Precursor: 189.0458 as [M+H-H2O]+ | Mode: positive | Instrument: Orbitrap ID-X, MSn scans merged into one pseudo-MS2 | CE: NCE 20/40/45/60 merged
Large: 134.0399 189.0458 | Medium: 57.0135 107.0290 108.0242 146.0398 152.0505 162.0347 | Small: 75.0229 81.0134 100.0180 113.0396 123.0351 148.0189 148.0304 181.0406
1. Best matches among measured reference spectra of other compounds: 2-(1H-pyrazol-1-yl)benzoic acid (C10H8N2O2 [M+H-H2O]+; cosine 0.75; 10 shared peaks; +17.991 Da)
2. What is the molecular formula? C10H7FN2O2
3. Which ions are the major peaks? 146.0398 C9H5FN+, 113.0396 C6H6FO+, 107.0290 C7H4F+, 75.0229 C6H3+
4. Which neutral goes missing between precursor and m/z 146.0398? CHNO
5. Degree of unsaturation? 8
6. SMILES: O=C(O)c1cc(F)ccc1-n1cccn1
7. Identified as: 5-FLUORO-2-(1H-PYRAZOL-1-YL)BENZOIC ACID
